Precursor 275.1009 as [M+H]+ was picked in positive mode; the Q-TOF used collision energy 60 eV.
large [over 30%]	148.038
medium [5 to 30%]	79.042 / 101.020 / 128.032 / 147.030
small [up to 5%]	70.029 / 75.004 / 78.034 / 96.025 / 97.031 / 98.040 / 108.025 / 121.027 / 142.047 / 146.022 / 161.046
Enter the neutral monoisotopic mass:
274.0929
Which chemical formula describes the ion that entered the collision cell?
C12H14F3N2O2+
Assign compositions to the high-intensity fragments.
148.038 C6H5F3N+, 147.030 C6H4F3N+, 78.034 C5H4N+
Which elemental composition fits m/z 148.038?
C6H5F3N+
For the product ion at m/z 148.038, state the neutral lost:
C6H9NO2
Determine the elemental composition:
C12H13F3N2O2
RDBE:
6
What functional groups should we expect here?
amide; pyridine; morpholine; trifluoromethyl
Molecular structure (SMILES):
CC1CN(C(=O)c2ccncc2C(F)(F)F)CCO1
